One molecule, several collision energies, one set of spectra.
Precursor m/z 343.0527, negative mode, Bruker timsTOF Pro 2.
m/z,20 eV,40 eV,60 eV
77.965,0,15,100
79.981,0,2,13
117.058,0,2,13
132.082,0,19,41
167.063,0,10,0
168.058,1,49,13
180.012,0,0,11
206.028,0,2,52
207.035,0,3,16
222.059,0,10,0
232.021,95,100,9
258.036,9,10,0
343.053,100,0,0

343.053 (C14H16ClN2O4S-) rules the low-energy spectrum, and 77.965 (NO2S-) rules the high-energy one.
Which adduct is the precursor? [M-H]-. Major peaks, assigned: 232.021 C9H11ClNO2S-; 222.059 C11H12NO2S-; 206.028 C10H8NO2S-; 180.012 C8H6NO2S-; 79.981 H2NO2S-; 77.965 NO2S-. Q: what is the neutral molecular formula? C14H17ClN2O4S. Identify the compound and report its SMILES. c1(C(C)C)ccc(Cl)c(S(=O)(=O)NC2CC(=O)N(C)C2=O)c1.
